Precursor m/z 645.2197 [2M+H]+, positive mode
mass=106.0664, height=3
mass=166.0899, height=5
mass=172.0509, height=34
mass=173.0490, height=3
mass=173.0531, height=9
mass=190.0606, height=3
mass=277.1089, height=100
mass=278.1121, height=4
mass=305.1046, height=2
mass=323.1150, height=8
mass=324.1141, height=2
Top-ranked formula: C17H14N4O3. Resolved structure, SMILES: O=C(O)Cc1cccc(NC(=O)c2ncn(-c3ccccc3)n2)c1. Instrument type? Bruker timsTOF Pro 2. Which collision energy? 60 eV. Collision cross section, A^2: 292.1.
